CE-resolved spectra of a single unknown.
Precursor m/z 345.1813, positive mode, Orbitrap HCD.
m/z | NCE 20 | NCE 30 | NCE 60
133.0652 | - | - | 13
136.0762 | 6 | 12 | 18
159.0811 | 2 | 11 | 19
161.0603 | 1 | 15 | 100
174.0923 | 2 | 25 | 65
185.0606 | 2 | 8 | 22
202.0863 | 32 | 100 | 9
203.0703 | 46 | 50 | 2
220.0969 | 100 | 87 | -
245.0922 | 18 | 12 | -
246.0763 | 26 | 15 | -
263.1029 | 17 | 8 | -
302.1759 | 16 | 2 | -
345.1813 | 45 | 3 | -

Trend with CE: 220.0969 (C12H14NO3+) dominant early, 161.0603 (C10H9O2+) dominant late.
Question: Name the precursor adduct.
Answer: [M+H]+
Question: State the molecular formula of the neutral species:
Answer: C19H24N2O4
Question: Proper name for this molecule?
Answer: 2-methylcyclopentyl 4-(4-methoxyphenyl)-6-methyl-2-oxo-1,2,3,4-tetrahydropyrimidine-5-carboxylate
Question: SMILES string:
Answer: COc1ccc(C2NC(=O)NC(C)=C2C(=O)OC2CCCC2C)cc1
